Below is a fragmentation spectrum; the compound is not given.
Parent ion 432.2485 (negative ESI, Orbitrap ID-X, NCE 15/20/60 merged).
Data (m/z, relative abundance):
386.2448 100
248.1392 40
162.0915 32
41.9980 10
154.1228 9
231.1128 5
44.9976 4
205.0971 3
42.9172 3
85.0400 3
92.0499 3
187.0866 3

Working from [M+HCOO]-: M = 432.2485 - 44.9982 = 387.2503 Da.
Elemental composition C22H33N3O3 (-4.9 ppm, RDBE 8), picked from 15 formulas within 5 ppm.
Fragment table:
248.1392 C13H18N3O2-, loss of C10H16O3
231.1128 C13H15N2O2-, loss of C10H19NO3
205.0971 C11H13N2O2-, loss of C12H21NO3
162.0915 C10H12NO-, loss of C13H22N2O4
154.1228 C9H16NO-, loss of C14H18N2O4
41.9980 CNO-, loss of C22H34N2O4; cyanate
Annotated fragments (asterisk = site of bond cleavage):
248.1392 *NCCNC(=O)c1ccc(NC(=O)C(C)C)cc1
231.1128 *CCNC(=O)c1ccc(NC(=O)C(C)C)cc1
205.0971 *NC(=O)c1ccc(NC(=O)C(C)C)cc1
162.0915 *c1ccc(NC(=O)C(C)C)cc1
Identified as CC(C)C(=O)Nc1ccc(C(=O)NCCNC(=O)CCC2CCCCC2)cc1 (molecular formula C22H33N3O3).
